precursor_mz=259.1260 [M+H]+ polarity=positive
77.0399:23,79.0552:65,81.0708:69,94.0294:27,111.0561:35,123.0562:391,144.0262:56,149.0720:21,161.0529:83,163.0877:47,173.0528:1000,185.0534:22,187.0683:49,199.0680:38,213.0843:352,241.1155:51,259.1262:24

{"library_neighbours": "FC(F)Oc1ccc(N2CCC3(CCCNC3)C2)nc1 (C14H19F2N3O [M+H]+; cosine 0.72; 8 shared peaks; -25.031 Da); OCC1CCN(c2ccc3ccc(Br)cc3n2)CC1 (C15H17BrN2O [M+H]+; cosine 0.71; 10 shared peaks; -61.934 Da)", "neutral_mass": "258.1180", "formula": "C12H16F2N2O2", "fragments": "213.0843 C10H11F2N2O+; 173.0528 C7H7F2N2O+; 161.0529 C6H7F2N2O+", "smiles": "OCCC1CCCN1c1ccc(OC(F)F)cn1", "instrument": "Bruker timsTOF Pro 2", "collision_energy": "40 eV", "ccs": "152.8"}
